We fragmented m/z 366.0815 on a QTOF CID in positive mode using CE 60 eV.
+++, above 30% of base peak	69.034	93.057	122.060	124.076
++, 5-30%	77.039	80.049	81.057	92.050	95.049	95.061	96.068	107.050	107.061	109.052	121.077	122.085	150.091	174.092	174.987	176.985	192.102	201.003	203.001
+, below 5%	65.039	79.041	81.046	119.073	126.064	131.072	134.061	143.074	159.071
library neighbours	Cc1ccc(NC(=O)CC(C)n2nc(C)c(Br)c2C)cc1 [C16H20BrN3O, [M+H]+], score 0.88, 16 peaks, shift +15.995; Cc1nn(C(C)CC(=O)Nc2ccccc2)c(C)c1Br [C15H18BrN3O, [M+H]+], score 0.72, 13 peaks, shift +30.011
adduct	[M+H]+
formula	C16H20BrN3O2
precursor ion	C16H21BrN3O2+
fragments	124.076 C7H10NO+; 122.060 C7H8NO+; 69.034 C4H5O+
smiles	COc1ccc(NC(=O)CC(C)n2nc(C)c(Br)c2C)cc1
